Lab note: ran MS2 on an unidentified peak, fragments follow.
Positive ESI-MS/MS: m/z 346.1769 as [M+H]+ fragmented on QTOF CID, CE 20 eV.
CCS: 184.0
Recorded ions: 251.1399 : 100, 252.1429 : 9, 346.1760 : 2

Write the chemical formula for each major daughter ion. 251.1399 C13H19N2O3+
Anyone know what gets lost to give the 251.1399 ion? C5H5NO
What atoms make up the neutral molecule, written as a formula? C18H23N3O4
Tentative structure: CCCc1cc(C(=O)N2CC(OC)CC2COc2cccnc2)no1
